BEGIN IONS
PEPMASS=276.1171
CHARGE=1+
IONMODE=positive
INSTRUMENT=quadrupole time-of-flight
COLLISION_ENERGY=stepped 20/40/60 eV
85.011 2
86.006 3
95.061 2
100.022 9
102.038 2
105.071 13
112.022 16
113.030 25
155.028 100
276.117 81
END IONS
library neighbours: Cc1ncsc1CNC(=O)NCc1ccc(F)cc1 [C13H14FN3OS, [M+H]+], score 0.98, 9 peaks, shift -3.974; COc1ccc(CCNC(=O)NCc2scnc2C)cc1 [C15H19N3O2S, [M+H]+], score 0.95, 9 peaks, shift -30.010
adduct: [M+H]+
formula: C14H17N3OS
fragments: 155.028 C6H7N2OS+, 113.030 C5H7NS+, 112.022 C5H6NS+, 105.071 C8H9+, 100.022 C4H6NS+
smiles: Cc1ccc(CNC(=O)NCc2scnc2C)cc1
